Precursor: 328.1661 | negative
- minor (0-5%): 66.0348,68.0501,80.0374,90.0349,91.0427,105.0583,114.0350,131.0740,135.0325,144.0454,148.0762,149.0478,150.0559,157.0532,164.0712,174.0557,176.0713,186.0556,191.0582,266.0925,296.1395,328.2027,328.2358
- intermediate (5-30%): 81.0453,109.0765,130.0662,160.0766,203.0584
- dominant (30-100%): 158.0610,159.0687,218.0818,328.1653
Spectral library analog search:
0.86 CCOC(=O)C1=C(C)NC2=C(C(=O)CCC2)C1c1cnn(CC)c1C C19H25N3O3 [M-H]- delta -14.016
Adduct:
[M-H]-
Formula:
C18H23N3O3
Major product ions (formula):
218.0818 C12H12NO3-; 203.0584 C11H9NO3-; 160.0766 C10H10NO-; 159.0687 C10H9NO-; 158.0610 C10H8NO-; 130.0662 C9H8N-; 109.0765 C6H9N2-; 81.0453 C4H5N2-
IHD?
9
Propose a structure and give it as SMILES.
CCn1cc(C2C(C(=O)OC)=C(C)NC3=C2C(=O)CCC3)c(C)n1
Instrument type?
Orbitrap ID-X, MSn scans merged into one pseudo-MS2
Energy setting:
merged NCE 20/40/45/60
